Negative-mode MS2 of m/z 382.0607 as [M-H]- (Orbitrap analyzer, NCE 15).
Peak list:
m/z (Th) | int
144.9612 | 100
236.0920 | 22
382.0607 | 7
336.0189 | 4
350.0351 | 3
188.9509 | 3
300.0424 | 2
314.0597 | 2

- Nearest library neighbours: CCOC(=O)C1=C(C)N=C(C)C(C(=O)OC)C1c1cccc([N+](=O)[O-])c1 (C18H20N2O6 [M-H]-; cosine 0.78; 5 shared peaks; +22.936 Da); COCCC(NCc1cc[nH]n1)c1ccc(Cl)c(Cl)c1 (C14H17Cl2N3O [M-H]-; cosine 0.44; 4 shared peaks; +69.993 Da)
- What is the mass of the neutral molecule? 383.0691
- Candidate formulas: C12H14ClN9O2S (0.0 ppm), C16H21Cl2F2NOS (-2.4 ppm), C18H19Cl2NO4 (-3.0 ppm); 81 CHNOPSFCl formulas within 5 ppm
- Formula: C18H19Cl2NO4
- Formula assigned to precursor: C18H18Cl2NO4-
- Substructures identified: ester, methoxy, benzene ring, aryl chloride
- Canonical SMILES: CCOC(=O)C1=C(C)NC(C)=C(C(=O)OC)C1c1cccc(Cl)c1Cl
- Known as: felodipine
